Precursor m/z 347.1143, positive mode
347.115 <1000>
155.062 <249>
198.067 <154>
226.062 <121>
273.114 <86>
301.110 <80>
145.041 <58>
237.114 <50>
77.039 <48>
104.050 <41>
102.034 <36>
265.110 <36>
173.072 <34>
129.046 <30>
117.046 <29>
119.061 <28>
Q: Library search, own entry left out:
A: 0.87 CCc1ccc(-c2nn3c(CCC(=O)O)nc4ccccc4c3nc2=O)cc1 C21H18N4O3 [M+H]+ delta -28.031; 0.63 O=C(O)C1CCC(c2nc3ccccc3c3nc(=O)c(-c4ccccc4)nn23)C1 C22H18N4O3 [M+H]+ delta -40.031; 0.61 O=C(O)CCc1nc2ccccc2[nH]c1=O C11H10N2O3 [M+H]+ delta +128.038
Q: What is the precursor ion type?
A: [M+H]+
Q: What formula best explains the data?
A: C19H14N4O3
Q: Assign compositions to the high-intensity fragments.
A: 301.110 C18H13N4O+, 273.114 C17H13N4+, 77.039 C6H5+
Q: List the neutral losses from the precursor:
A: CH2O2 (formic acid (or H2O + CO)) to 301.110
Q: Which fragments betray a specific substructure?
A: 77.039 = phenyl
Q: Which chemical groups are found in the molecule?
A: carboxylic acid, benzene ring, pyrimidine
Q: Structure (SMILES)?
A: O=C(O)CCc1nc2ccccc2c2nc(=O)c(-c3ccccc3)nn12
Q: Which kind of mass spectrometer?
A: Bruker timsTOF Pro 2
Q: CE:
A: stepped 20/40/60 eV
Q: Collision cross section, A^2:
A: 179.1
